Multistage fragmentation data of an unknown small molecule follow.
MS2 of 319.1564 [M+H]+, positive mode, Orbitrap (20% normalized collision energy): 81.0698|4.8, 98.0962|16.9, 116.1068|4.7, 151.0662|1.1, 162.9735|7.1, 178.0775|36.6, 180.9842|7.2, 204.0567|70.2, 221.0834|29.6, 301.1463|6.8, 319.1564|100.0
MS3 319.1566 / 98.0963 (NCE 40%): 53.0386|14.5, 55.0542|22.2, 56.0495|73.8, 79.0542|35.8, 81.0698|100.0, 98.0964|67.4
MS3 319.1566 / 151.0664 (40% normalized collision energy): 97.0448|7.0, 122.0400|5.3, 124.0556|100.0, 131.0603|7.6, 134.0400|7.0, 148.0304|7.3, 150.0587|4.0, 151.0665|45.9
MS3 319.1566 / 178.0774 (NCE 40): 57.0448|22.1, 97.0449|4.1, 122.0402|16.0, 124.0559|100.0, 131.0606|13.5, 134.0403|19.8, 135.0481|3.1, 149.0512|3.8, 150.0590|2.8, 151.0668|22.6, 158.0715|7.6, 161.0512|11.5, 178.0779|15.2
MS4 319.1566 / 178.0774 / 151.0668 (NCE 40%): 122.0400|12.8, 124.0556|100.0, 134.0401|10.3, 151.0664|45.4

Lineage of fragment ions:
C16H20FN4O2+, minus C10H8FN3O2 gives C6H12N+
C16H20FN4O2+, minus C7H11NO2 gives C9H9FN3+, minus CHN gives C8H8FN2+
FORMULA: C16H19FN4O2
SMILES: O=C(Nc1cnn(-c2ccccc2F)c1)NC1CCC(O)CC1
